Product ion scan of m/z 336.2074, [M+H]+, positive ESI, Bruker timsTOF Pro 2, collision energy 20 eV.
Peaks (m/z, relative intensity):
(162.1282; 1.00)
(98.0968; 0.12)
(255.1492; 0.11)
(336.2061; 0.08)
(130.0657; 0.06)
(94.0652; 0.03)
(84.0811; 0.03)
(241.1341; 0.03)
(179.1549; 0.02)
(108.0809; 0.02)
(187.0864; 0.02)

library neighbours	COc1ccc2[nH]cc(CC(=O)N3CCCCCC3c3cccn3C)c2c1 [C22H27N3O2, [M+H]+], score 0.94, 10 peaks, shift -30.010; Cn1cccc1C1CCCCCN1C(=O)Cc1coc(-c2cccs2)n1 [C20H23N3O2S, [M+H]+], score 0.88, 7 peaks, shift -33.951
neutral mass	335.1998
formula	C21H25N3O
fragments	255.1492 C16H19N2O+, 162.1282 C11H16N+, 130.0657 C9H8N+, 98.0968 C6H12N+, 94.0652 C6H8N+
diagnostic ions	130.0657 = indolylmethyl (quinolinium)
rdbe	11
groups	amide, benzene ring, indole
smiles	O=C(Cc1c[nH]c2ccccc12)N1CCCCCC1c1cccn1C
name	2-(1H-indol-3-yl)-1-[2-(1-methyl-1H-pyrrol-2-yl)azepan-1-yl]ethan-1-one
